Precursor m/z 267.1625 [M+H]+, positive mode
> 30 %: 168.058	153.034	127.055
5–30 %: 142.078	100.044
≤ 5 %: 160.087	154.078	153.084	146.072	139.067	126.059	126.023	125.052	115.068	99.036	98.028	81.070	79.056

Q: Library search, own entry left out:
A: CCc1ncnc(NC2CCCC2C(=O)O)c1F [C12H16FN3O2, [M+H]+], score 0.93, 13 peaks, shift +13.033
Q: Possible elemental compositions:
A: C11H24FN2O2P (-2.7 ppm), C13H19FN4O (+3.5 ppm), C13H27FS2 (+5.3 ppm), C16H18N4 (+7.8 ppm); 12 CHNOPSFCl formulas within 10 ppm
Q: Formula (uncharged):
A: C13H19FN4O
Q: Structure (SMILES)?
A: CCc1ncnc(NC2CCCCC2C(N)=O)c1F
Q: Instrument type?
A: Bruker timsTOF Pro 2
Q: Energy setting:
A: 60 eV
